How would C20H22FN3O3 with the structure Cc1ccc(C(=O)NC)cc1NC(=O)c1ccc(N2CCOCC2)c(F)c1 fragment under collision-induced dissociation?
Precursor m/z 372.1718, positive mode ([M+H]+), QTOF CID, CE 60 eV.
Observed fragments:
# intense [over 30%]
208.077 [C11H11FNO2+]
# moderate [5 to 30%]
109.045 [C7H6F+]	116.050	122.041 [C7H5FN+]	124.056 [C7H7FN+]	135.048 [C8H6FN+]	136.032	136.056 [C8H7FN+]	137.064 [C8H8FN+]	138.072 [C8H9FN+]	150.035 [C8H5FNO+]	152.087 [C9H11FN+]	164.051 [C9H7FNO+]	178.067 [C10H9FNO+]	180.083 [C10H11FNO+]
# faint [up to 5%]
117.057 [C8H7N+]
CCS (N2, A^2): 186.4
